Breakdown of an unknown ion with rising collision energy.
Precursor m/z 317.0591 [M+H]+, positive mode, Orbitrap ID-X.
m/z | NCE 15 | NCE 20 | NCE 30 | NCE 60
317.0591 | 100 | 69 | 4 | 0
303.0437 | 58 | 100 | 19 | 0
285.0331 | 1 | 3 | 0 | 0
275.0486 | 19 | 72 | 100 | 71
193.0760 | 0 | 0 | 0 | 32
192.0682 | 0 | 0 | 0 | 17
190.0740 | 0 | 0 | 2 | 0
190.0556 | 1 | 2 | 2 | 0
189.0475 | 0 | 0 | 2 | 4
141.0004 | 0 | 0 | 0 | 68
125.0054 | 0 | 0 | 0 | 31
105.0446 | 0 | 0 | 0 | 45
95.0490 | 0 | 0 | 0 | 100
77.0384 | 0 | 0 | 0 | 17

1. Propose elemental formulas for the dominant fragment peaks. 303.0437 C14H11N2O4S+, 275.0486 C13H11N2O3S+, 141.0004 C6H5O2S+, 125.0054 C6H5OS+, 77.0384 C6H5+
2. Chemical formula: C15H12N2O4S
3. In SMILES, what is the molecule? COC(=O)c1ccc2c(ccn2S(=O)(=O)c2ccccc2)n1
